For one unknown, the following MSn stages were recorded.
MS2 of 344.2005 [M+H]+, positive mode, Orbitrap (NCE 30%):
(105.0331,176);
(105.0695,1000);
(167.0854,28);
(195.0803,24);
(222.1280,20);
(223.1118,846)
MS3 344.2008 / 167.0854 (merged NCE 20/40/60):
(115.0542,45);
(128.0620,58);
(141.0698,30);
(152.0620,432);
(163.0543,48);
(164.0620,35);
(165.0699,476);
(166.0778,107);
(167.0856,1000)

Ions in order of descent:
C24H26NO+, minus C11H15NO gives C13H11+
{"formula": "C24H25NO", "smiles": "CC(c1ccccc1)N1CCC1C(O)(c1ccccc1)c1ccccc1"}
